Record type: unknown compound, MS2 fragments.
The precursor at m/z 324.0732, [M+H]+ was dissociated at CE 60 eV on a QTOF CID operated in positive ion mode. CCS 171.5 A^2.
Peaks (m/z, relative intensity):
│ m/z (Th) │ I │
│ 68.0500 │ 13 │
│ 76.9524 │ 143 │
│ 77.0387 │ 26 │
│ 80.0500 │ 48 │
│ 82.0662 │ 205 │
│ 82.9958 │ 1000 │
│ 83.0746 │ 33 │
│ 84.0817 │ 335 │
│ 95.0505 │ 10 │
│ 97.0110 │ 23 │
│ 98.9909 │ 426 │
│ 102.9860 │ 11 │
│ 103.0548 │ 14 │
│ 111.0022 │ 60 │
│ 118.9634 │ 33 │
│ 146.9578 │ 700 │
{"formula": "C15H17NO3S2", "smiles": "O=S(=O)(c1ccsc1)N1CCC(Oc2ccccc2)CC1"}
